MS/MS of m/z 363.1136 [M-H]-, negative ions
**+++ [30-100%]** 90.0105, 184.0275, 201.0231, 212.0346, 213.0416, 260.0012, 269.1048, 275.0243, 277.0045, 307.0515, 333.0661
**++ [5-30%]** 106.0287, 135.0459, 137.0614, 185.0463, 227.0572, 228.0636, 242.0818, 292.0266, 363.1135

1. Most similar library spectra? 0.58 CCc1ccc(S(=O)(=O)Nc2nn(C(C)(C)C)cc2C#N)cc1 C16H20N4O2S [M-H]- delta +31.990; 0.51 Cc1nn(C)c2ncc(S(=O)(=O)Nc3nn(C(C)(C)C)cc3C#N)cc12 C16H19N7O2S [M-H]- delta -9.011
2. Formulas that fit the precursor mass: C16H20N4O4S (+1.0 ppm), C19H17ClN6 (+1.5 ppm), C10H26Cl2N6O2S (-1.7 ppm); 107 CHNOPSFCl formulas within 10 ppm
3. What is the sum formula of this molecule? C16H20N4O4S
4. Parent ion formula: C16H19N4O4S-
5. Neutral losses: C4H8 (butene) to 307.0515
6. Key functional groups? methoxy; nitrile; sulfonamide; benzene ring; pyrazole
7. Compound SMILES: CC(C)(C)n1cc(C#N)c(NS(=O)(=O)c2cc(OC)ccc2OC)n1
8. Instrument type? Bruker timsTOF Pro 2
9. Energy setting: 40 eV
10. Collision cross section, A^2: 183.9
